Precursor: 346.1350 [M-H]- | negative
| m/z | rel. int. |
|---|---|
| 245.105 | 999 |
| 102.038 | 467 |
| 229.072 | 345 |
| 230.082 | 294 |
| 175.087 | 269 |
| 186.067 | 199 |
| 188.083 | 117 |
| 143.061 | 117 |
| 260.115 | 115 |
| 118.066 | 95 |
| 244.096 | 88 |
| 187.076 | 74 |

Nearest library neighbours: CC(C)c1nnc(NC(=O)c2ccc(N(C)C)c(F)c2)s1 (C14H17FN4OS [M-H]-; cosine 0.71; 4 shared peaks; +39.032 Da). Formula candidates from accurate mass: C13H22FN5O3S (-1.3 ppm), C16H21N5O2S (+2.0 ppm), C12H26FNO7S (+2.5 ppm), C12H23F2NO8 (+8.9 ppm), C13H17N9O3 (-9.1 ppm); 64 CHNOPSFCl formulas within 10 ppm. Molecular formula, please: C16H21N5O2S. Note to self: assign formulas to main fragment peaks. 186.067 C10H8N3O-, 175.087 C10H11N2O-, 143.061 C9H7N2-, 118.066 C8H8N-. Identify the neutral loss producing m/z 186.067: C6H12N2OS. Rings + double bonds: 9. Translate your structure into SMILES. C(=O)(Nc1nnc(C(C)C)s1)N(C)Cc1ccc(C(=O)NC)cc1. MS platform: Bruker timsTOF Pro 2. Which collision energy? 40 eV. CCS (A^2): 196.2.
